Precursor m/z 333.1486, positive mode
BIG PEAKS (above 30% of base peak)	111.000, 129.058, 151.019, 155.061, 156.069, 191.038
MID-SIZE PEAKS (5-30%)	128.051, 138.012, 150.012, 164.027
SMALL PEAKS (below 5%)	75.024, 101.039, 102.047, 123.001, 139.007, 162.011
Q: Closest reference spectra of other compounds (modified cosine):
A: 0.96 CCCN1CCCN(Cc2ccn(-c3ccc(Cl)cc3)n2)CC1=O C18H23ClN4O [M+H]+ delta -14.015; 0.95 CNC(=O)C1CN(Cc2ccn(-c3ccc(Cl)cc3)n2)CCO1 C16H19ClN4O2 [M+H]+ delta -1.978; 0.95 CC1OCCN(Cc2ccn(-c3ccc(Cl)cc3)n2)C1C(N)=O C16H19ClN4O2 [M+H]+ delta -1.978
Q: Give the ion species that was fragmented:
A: [M+H]+
Q: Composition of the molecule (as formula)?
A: C17H21ClN4O
Q: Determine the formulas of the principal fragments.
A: 191.038 C10H8ClN2+, 162.011 C9H5ClN+, 156.069 C10H8N2+, 155.061 C10H7N2+, 128.051 C9H6N+, 111.000 C6H4Cl+
Q: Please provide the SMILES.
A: c1cc(-n2ccc(CN3CCCN(CC)C(=O)C3)n2)ccc1Cl
Q: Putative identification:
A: 4-{[1-(4-chlorophenyl)-1H-pyrazol-3-yl]methyl}-1-ethyl-1,4-diazepan-2-one
Q: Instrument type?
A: Bruker timsTOF Pro 2
Q: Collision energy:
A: 60 eV
